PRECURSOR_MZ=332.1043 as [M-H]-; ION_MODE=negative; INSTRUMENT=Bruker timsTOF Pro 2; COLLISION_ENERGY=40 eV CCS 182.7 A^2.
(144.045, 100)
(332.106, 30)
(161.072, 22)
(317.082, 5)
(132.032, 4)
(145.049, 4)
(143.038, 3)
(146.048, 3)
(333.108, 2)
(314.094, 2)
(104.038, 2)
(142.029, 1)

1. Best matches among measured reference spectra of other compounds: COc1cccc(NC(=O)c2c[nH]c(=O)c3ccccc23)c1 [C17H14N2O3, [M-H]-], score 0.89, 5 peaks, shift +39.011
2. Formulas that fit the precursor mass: C19H15N3O3 (+0.7 ppm), C12H15N9OS (-1.4 ppm), C12H21ClN5O2P (-1.7 ppm), C16H22ClF2NS (-4.1 ppm), C12H23F3NO2PS (-7.0 ppm); 69 CHNOPSFCl formulas within 10 ppm
3. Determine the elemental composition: C19H15N3O3
4. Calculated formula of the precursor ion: C19H14N3O3-
5. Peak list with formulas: 317.082 C18H11N3O3-; 161.072 C9H9N2O-; 144.045 C9H6NO-; 143.038 C9H5NO-; 132.032 C7H4N2O-
6. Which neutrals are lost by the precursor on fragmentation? CH3 (a methyl radical) to 317.082
7. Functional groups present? amide, benzene ring, pyridine
8. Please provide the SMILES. CCc1nc2cc(NC(=O)c3c[nH]c4ccccc4c3=O)ccc2o1
